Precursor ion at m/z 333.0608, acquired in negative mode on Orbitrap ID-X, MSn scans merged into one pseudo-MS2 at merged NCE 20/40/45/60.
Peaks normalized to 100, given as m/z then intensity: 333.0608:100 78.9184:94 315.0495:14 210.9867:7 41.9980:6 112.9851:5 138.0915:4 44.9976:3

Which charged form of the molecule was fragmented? [M-H]-
Composition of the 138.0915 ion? C8H12NO-
Formula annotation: C16H19BrN2O
Which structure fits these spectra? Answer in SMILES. CC(=NNC(=O)C1C2CCCCC21)c1ccc(Br)cc1
